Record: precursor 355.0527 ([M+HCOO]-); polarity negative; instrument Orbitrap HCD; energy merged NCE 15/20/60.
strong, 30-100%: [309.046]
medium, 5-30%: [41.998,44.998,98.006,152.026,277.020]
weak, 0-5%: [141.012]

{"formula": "C14H15ClN2O2S", "smiles": "COC(CNC(=O)Nc1cccs1)c1ccccc1Cl"}
